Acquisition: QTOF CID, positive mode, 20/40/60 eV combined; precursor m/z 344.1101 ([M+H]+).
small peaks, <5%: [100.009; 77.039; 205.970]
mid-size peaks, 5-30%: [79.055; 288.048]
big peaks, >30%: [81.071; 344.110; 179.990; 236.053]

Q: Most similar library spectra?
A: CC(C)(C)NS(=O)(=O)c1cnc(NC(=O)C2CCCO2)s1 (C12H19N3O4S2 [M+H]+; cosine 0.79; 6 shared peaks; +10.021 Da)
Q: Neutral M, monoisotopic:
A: 343.1024
Q: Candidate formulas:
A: C16H16F3NO4 (-0.9 ppm), C14H21N3O3S2 (+1.1 ppm), C11H19F6NO2S (-3.6 ppm); 71 CHNOPSFCl formulas within 10 ppm
Q: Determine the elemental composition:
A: C14H21N3O3S2
Q: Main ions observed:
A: 288.048 C10H14N3O3S2+, 236.053 C7H14N3O2S2+, 100.009 C3H4N2S+, 81.071 C6H9+, 79.055 C6H7+, 77.039 C6H5+
Q: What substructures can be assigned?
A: amide, sulfonamide, thiazole
Q: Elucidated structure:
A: CC(C)(C)NS(=O)(=O)c1cnc(NC(=O)C2(C)C=CCC2)s1
